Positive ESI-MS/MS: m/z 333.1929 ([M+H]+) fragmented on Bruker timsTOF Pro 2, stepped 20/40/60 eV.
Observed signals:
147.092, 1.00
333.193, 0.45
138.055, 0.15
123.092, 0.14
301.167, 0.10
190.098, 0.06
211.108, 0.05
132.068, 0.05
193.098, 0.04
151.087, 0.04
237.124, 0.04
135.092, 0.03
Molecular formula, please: C17H24N4O3. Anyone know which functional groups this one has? amide; methoxy; pyrrolidine; imidazole. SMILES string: COC1CC(c2nc(C)c(C)[nH]2)N(C(=O)c2cc(C(C)C)on2)C1.
